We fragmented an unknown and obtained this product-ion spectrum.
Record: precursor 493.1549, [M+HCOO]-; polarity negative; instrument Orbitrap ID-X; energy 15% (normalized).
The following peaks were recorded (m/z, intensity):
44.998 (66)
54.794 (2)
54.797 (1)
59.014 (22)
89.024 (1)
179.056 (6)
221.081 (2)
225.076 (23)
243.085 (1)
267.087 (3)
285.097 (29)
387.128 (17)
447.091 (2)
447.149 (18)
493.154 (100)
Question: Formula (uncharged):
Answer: C19H28O12
Question: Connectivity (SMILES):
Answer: COC(=O)C1=COC(OC2OC(CO)C(O)C(O)C2O)C2C1C(O)CC2(C)OC(C)=O
Question: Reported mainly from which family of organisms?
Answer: Lamiaceae
